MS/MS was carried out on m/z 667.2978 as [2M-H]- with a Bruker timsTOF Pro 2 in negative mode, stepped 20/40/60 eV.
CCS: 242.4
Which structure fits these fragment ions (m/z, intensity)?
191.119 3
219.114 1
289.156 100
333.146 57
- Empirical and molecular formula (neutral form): C17H22N2O5
- Which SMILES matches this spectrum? CC(C)(C(=O)O)C(=O)NCc1cccc(NC(=O)C2CCCO2)c1
